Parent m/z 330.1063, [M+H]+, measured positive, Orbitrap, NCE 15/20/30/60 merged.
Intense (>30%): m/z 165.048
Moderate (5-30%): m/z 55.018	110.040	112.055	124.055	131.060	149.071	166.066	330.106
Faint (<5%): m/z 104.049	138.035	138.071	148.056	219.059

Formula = C17H16FN3OS
Smiles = Cc1cc(C)c(C#N)c(SCCC(=O)Nc2ccc(F)cc2)n1
